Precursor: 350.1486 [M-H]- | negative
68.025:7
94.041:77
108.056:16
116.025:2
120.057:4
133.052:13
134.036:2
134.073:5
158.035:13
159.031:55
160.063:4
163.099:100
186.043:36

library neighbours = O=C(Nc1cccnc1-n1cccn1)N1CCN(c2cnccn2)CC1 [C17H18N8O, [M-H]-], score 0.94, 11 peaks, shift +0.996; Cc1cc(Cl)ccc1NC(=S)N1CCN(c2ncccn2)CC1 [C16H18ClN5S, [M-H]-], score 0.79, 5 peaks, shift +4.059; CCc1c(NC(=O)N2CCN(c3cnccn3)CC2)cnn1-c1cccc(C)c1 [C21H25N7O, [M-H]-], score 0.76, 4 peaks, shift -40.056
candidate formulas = C16H17N9O (+0.8 ppm), C8H21F4N9S (-5.1 ppm), C18H26ClN3S (+6.5 ppm), C10H22ClN9O3 (+7.0 ppm); 52 CHNOPSFCl formulas within 10 ppm
formula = C16H17N9O
smiles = O=C(Nc1cccnc1-n1cncn1)N1CCN(c2cnccn2)CC1
name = 4-(pyrazin-2-yl)-N-[2-(1H-1,2,4-triazol-1-yl)pyridin-3-yl]piperazine-1-carboxamide
instrument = Bruker timsTOF Pro 2
collision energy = 40 eV
ccs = 185.0
